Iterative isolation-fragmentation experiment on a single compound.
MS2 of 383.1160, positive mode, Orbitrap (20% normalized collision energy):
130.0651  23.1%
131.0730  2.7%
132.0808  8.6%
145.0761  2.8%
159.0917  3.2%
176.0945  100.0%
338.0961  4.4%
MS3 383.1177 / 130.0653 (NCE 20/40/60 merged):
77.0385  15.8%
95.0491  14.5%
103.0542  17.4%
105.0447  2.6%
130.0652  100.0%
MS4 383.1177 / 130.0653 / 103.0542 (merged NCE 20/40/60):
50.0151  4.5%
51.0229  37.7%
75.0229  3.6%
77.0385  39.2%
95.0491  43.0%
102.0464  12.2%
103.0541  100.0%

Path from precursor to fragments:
C19H19N4O3S+, minus C10H11N3O3S gives C9H8N+, minus CHN gives C8H7+
adduct	[M+H]+
formula	C19H18N4O3S
smiles	C(N)(=O)C1CCN(S(=O)(=O)c2cnn(-c3ccccc3)c2)c2ccccc21
